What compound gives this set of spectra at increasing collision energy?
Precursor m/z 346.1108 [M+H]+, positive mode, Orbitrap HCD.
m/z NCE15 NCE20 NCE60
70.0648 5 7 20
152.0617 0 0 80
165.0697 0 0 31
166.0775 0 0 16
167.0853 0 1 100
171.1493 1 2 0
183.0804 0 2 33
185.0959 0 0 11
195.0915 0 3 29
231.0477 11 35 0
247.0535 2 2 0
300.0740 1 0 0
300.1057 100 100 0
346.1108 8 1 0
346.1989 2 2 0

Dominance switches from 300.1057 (C17H18NO2S+) to 167.0853 (C13H11+) across the collision energy range.
- Molecular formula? C18H19NO4S
- Structure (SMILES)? Cc1ccc(-c2ccc(S(=O)(=O)N3CCCC3C(=O)O)cc2)cc1
